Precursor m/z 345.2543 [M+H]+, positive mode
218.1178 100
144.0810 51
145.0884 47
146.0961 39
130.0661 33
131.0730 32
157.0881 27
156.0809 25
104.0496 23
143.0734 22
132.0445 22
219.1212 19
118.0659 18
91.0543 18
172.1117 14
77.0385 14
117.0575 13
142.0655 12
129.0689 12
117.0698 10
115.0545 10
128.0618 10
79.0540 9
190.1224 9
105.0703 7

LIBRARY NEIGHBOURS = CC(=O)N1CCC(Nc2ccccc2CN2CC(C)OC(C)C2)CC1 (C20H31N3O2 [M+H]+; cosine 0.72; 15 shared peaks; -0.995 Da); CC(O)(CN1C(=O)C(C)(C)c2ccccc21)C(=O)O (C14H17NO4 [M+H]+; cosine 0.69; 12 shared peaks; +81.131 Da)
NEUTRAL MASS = 344.2464
FORMULA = C21H32N2O2
PRECURSOR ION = C21H33N2O2+
FRAGMENTS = 218.1178 C13H16NO2+, 146.0961 C10H12N+, 145.0884 C10H11N+, 144.0810 C10H10N+, 130.0661 C9H8N+
GROUPS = amide, alcohol, aniline nitrogen, benzene ring, pyrrolidine
SMILES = CC(C)CCN(C(=O)c1ccc(N2CCC(C(C)O)C2)cc1)C1CC1
INSTRUMENT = Bruker timsTOF Pro 2
COLLISION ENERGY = 60 eV
CCS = 194.8
